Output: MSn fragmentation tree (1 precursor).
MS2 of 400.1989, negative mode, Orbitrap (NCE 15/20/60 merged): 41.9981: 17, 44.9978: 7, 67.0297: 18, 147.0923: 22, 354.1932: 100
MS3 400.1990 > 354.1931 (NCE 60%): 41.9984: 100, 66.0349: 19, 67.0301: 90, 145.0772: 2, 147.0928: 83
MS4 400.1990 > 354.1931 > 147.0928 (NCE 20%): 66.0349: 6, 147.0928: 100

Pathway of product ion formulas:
C20H26N5O4- -(CH2O2)-> C19H24N5O2- -(C10H13N3O2)-> C9H11N2-
Question: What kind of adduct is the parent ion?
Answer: [M+HCOO]-
Question: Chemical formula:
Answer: C19H25N5O2
Question: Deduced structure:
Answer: Cc1nc(C2CC2)nc(C)c1C(=O)NC1CC(Cn2cccn2)CC1O
